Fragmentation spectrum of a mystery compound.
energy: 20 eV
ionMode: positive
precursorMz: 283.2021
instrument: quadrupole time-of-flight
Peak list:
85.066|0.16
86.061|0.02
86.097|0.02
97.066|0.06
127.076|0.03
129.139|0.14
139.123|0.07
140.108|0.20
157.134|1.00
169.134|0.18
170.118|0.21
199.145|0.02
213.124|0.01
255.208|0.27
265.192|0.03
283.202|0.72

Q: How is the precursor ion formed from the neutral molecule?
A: [M+H]+
Q: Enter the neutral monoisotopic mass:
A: 282.1943
Q: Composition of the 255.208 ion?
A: C14H27N2O2+
Q: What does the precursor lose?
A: CO (carbon monoxide) to 255.208
Q: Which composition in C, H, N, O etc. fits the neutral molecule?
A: C15H26N2O3
Q: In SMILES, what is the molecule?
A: CCCC1(C)C(=O)NCCN1C(=O)CC1CCCCO1
Q: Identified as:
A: 3-methyl-4-[2-(oxan-2-yl)acetyl]-3-propylpiperazin-2-one
